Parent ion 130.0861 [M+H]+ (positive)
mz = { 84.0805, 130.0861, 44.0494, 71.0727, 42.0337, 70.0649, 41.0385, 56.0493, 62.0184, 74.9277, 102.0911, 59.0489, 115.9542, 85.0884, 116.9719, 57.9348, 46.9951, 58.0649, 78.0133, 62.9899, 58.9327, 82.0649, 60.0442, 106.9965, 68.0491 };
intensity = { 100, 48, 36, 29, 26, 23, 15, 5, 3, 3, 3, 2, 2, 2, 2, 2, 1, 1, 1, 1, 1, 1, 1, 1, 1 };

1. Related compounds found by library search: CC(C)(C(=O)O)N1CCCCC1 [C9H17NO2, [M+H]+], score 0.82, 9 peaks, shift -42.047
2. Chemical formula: C6H11NO2
3. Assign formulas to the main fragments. 84.0805 C5H10N+, 71.0727 C4H9N+, 70.0649 C4H8N+, 44.0494 C2H6N+, 42.0337 C2H4N+
4. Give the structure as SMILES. CN(CC(=O)O)C1CC1
5. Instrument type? Orbitrap ID-X
6. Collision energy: merged NCE 20/30/60
